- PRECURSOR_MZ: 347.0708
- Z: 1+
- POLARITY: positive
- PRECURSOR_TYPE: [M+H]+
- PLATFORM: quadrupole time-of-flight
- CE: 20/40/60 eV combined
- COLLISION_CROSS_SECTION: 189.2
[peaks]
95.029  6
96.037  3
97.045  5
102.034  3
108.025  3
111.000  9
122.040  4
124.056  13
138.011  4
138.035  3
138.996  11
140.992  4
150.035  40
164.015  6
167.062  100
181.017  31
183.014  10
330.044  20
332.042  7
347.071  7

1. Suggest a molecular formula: C16H12ClFN4O2
2. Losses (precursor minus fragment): H3N (ammonia) to 330.044
3. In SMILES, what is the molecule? NC(=O)c1ccc(NCc2nnc(-c3cccc(Cl)c3)o2)cc1F
